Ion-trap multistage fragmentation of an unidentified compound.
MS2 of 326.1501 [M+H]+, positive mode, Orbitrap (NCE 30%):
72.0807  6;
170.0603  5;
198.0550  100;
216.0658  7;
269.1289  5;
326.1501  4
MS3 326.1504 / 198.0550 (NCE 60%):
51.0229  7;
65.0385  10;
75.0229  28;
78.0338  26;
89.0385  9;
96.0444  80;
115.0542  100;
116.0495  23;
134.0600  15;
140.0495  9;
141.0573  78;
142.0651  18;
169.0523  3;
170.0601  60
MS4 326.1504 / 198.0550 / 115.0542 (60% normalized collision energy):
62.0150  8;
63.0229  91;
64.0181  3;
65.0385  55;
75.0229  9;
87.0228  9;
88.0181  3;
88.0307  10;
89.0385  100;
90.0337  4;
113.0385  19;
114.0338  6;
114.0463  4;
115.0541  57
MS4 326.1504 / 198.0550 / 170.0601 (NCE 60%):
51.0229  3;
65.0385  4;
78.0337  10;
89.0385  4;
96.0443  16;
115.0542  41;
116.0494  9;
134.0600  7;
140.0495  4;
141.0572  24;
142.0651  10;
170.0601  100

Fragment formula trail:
C18H20N3O3+, minus C6H12N2O gives C12H8NO2+, minus CO gives C11H8NO+
Formula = C18H19N3O3
Smiles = CC1CN(C(=O)c2cccc(Oc3ccccn3)c2)CC(=O)N1C
